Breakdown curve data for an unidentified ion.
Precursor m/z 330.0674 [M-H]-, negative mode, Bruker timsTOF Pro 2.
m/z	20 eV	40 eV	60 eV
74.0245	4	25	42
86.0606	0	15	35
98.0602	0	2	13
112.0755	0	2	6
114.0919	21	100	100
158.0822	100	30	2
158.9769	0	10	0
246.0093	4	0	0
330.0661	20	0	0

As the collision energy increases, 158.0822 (C7H12NO3-) gives way to 114.0919 (C6H12NO-) as the dominant ion.
Best-fit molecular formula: C15H19Cl2NO3
Compound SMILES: C(C)C(C)C(=O)N(CCc1ccc(Cl)cc1Cl)CC(=O)O
